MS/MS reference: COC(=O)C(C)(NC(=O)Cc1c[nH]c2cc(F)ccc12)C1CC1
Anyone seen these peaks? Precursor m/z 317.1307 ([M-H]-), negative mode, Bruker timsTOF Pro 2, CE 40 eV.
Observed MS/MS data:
148.057 100 C9H7FN-
146.041 93 C9H5FN-
134.041 9 C8H5FN-
317.131 8 C17H18FN2O3-
257.110 6 C15H14FN2O-
174.036 5 C10H5FNO-
172.044 5 C10H5FN2-
126.034 5 C9H4N-
CCS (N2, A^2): 171.2
